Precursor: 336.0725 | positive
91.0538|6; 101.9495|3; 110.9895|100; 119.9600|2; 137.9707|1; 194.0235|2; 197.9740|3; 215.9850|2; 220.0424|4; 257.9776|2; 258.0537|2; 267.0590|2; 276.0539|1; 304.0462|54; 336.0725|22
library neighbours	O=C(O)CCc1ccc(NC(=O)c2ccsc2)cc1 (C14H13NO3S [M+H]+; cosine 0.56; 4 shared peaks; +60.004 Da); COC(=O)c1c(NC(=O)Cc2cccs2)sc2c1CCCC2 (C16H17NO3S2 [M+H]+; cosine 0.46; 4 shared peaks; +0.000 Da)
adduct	[M+H]+
neutral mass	335.0650
formula	C16H17NO3S2
rdbe	9
smiles	COC(=O)c1c(NC(=O)c2cccs2)sc2c1CCC(C)C2
instrument	Orbitrap ID-X
collision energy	NCE 20/30/60 merged
